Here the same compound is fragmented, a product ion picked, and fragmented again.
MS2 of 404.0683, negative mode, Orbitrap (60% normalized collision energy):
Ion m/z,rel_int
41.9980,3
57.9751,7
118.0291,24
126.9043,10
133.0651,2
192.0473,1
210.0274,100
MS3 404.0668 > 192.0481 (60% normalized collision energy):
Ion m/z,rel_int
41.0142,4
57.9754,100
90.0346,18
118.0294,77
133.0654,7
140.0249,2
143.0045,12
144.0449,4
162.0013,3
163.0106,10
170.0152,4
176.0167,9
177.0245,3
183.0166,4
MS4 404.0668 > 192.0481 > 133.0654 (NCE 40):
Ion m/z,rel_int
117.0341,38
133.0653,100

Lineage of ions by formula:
C19H13F3N3O2S- -(C9H3F3N2O)-> C10H10NOS- -(CHNS)-> C9H9O-
ADDUCT: [M-H]-
FORMULA: C19H14F3N3O2S
SMILES: CC1(C)C(=O)N(c2ccc(C#N)c(C(F)(F)F)c2)C(=S)N1c1ccc(O)cc1
